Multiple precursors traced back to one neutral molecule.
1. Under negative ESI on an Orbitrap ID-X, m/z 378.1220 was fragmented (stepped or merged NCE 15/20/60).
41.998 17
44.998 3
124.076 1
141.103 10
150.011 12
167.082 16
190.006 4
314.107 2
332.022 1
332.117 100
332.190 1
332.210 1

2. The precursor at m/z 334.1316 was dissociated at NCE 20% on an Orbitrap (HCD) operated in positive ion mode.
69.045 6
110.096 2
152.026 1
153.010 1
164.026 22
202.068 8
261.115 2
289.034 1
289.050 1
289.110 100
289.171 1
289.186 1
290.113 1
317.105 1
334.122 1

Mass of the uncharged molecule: 333.1238 from 378.1220 as [M+HCOO]-, 333.1243 from 334.1316 as [M+H]+.
Composition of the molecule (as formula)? C17H20ClN3O2. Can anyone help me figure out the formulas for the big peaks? from the [M+HCOO]- precursor, 332.117 C17H19ClN3O2-, 167.082 C8H11N2O2-, 150.011 C8H5ClN-, 141.103 C7H13N2O-, 41.998 CNO-. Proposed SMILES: NC(=O)C1(NC(=O)Cn2ccc3ccc(Cl)cc32)CCCCC1. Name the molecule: 1-[2-(6-chloro-1H-indol-1-yl)acetamido]cyclohexane-1-carboxamide.
